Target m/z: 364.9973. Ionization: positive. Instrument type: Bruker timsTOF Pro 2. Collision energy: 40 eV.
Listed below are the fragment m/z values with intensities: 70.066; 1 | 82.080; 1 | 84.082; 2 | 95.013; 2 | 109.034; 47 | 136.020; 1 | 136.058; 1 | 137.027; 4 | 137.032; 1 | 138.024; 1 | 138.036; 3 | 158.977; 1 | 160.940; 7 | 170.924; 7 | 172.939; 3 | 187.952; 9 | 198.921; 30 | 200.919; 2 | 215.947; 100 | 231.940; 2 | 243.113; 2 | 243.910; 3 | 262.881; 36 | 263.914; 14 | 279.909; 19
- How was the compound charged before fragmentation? [M+H]+
- What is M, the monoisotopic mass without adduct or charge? 363.9893
- Which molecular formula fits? C12H14BrFN2O3S
- Report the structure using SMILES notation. CCC1CC1NS(=O)(=O)c1cc(C(N)=O)c(F)cc1Br
